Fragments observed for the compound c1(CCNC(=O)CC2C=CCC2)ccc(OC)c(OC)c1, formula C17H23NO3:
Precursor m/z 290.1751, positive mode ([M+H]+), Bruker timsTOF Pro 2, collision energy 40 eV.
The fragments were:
(67.055, 31)[C5H7+] (77.040, 39)[C6H5+] (79.055, 75)[C6H7+] (81.071, 40)[C6H9+] (91.055, 35)[C7H7+] (103.055, 70)[C8H7+] (105.070, 170)[C8H9+] (107.050, 48)[C7H7O+] (118.042, 40)[C8H6O+] (119.050, 37)[C8H7O+] (120.057, 41)[C8H8O+] (121.065, 74)[C8H9O+] (133.065, 124)[C9H9O+] (134.073, 166)[C9H10O+] (135.045, 122)[C8H7O2+] (135.081, 64)[C9H11O+] (149.060, 25)[C9H9O2+] (150.068, 611)[C9H10O2+] (165.092, 999)[C10H13O2+]
